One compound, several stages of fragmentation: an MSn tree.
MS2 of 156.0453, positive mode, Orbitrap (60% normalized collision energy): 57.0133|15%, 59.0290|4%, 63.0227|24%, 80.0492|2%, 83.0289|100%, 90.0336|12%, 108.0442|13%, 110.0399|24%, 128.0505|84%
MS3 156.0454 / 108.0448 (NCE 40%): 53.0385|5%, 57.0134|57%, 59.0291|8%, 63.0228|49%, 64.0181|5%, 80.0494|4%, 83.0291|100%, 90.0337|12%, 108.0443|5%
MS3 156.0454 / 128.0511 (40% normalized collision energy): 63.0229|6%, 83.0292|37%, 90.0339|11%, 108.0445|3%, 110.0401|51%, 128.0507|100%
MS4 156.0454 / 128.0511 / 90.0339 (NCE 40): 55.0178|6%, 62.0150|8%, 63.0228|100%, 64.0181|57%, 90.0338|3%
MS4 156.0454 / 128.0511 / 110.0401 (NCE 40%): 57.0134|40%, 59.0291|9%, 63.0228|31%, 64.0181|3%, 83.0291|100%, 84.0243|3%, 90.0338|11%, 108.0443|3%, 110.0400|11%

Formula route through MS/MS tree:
C7H7FNO2+, minus CHFO gives C6H6NO+
C7H7FNO2+, minus CO gives C6H7FNO+, minus FH3O gives C6H4N+
C7H7FNO2+, minus CO gives C6H7FNO+, minus H2O gives C6H5FN+
adduct: [M+H]+
formula: C7H6FNO2
smiles: O=C(O)Cc1ccc(F)cn1
name: 2-(5-FLUOROPYRIDIN-2-YL)ACETIC ACID
